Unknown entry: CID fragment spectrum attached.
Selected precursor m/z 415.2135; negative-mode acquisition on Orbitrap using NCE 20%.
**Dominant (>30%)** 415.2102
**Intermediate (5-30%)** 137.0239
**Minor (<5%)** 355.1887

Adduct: [M-H]-
Formula: C24H32O6
Smiles: CC(=O)OC1CC(O)(C(C)C)C2C(OC(=O)c3ccc(O)cc3)CC(C)=CCC12C
Name: 8-Daucene-2,4,6-triol, O-(4-Hydroxybenzoyl), 2-Ac
